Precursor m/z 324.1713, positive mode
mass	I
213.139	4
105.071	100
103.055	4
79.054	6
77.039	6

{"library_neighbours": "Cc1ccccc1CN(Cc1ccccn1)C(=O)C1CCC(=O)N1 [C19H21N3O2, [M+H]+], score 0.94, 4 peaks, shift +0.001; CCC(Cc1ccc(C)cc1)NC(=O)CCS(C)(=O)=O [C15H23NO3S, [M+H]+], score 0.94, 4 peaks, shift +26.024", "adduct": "[M+H]+", "neutral_mass": "323.1634", "formula": "C19H21N3O2", "smiles": "Cc1ccccc1CNc1ccccc1NC(=O)C1CCC(=O)N1", "instrument": "Bruker timsTOF Pro 2", "collision_energy": "40 eV", "ccs": "177.2"}
